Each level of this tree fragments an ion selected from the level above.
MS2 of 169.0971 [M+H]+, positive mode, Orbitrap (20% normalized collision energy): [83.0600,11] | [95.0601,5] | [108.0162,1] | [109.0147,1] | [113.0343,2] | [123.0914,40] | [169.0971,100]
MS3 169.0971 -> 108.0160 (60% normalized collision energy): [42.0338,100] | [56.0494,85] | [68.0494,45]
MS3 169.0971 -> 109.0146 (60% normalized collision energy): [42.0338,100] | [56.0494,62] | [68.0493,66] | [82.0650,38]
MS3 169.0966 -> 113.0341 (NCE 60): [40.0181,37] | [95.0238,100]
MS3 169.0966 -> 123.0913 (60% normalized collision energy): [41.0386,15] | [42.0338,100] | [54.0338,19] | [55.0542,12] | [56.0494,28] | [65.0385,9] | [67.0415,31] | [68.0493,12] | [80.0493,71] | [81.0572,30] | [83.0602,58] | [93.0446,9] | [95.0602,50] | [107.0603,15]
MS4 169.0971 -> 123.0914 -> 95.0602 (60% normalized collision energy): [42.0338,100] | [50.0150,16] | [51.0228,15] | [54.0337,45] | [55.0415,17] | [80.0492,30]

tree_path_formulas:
C8H13N2O2+ -(C4H8)-> C4H5N2O2+
C8H13N2O2+ -(CH2O2)-> C7H11N2+ -(C2H4)-> C5H7N2+
Q: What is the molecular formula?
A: C8H12N2O2
Q: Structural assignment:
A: Cn1cc(C(C)(C)C(=O)O)cn1
